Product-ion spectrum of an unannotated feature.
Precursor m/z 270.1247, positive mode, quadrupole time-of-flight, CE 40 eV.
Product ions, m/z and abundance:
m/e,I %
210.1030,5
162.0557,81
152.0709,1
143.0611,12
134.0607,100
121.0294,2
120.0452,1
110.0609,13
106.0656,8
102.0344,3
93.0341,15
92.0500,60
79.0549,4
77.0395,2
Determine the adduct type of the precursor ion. [M+H]+. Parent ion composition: C15H16N3O2+. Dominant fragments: 162.0557 C9H8NO2+, 134.0607 C8H8NO+, 92.0500 C6H6N+. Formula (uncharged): C15H15N3O2. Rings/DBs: 10. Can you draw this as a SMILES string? CC(=O)Nc1cccc(C(=O)Nc2cccc(C)n2)c1.
